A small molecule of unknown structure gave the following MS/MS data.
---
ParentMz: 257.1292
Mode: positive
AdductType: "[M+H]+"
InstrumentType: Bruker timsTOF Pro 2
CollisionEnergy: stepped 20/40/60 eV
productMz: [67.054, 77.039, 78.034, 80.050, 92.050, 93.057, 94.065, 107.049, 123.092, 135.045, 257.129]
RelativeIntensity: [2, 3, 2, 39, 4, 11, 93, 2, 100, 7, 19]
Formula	C15H16N2O2
Smiles	Cc1ccc(O)c(C(=O)N(C)Cc2cccnc2)c1
